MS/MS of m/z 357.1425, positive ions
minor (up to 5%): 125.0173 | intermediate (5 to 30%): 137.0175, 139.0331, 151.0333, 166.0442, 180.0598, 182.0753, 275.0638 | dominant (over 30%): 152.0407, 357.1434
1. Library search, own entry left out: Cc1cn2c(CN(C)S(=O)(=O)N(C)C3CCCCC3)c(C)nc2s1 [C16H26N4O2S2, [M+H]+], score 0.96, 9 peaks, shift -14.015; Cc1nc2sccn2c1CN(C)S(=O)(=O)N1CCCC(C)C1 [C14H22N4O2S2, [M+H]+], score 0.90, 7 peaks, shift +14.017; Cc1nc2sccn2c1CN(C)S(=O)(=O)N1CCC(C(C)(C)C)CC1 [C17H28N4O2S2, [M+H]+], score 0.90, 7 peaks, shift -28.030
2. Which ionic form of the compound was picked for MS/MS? [M+H]+
3. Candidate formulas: C13H25ClN2O7 (+0.5 ppm), C13H21N6O4P (-2.7 ppm), C15H24N4O2S2 (+3.2 ppm); 79 CHNOPSFCl formulas within 10 ppm
4. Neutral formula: C15H24N4O2S2
5. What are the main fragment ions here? 180.0598 C8H10N3S+; 152.0407 C7H8N2S+; 151.0333 C7H7N2S+
6. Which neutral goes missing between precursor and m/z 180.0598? C7H15NO2S
7. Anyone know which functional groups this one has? sulfonamide; imidazole; thiazole
8. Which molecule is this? [cyclohexyl(methyl)sulfamoyl](methyl)({6-methylimidazo[2,1-b][1,3]thiazol-5-yl}methyl)amine
9. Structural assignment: Cc1nc2sccn2c1CN(C)S(=O)(=O)N(C)C1CCCCC1
10. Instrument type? Bruker timsTOF Pro 2
11. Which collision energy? 20/40/60 eV combined
12. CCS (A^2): 180.9
